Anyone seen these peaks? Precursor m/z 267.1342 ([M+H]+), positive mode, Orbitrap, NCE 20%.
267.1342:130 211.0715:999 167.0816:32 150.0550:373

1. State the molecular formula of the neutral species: C13H18N2O4
2. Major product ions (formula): 211.0715 C9H11N2O4+; 167.0816 C8H11N2O2+; 150.0550 C8H8NO2+
3. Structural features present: carboxylic acid, carbamate, pyridine
4. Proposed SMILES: CC(C)(C)OC(=O)NC(Cc1ccncc1)C(=O)O
